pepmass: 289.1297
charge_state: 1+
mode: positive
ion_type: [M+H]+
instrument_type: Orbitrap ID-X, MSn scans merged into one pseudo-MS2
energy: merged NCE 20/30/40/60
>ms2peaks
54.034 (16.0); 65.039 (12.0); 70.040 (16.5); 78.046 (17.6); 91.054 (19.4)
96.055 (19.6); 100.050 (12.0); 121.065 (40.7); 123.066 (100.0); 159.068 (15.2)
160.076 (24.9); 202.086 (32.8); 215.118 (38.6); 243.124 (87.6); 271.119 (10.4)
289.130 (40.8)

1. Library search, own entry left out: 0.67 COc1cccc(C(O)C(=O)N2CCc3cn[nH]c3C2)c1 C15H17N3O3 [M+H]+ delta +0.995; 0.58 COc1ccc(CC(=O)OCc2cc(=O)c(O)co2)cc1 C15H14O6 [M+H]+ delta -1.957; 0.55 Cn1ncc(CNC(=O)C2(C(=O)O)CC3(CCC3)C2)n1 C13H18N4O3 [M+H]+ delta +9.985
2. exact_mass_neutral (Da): 288.1222
3. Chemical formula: C14H16N4O3
4. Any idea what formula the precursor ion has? C14H17N4O3+
5. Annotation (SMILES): COc1cccc(C(O)C(=O)N2CCn3cnnc3C2)c1
